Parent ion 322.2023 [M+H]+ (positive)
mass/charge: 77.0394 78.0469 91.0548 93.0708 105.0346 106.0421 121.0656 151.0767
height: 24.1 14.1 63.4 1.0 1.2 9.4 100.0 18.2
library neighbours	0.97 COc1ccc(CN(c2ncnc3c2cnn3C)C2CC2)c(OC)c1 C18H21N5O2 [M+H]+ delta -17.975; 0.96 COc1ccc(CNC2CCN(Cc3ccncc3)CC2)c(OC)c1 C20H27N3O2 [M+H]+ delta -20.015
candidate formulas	C19H23N5 (-1.0 ppm), C16H32FNS2 (-3.1 ppm), C18H27NO4 (+3.2 ppm), C15H31NO4S (-7.3 ppm); 16 CHNOPSFCl formulas within 10 ppm
formula	C18H27NO4
precursor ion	C18H28NO4+
fragments	121.0656 C8H9O+; 91.0548 C7H7+; 77.0394 C6H5+
diagnostic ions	121.0656 = methoxybenzyl, 91.0548 = benzyl/tropylium, 77.0394 = phenyl
rdbe	6
smiles	CCN(Cc1ccc(OC)cc1OC)C(=O)C1CCCOC1C
instrument	Bruker timsTOF Pro 2
collision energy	60 eV
ccs	173.8
